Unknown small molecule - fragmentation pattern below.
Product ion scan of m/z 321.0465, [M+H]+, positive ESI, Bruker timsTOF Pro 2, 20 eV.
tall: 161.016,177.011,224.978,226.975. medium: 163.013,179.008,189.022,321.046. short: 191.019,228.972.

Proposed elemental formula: C15H13ClN2O2S
SMILES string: c1cccc2c(Cl)ccc(S(=O)(=O)n3nc(C)cc3C)c12
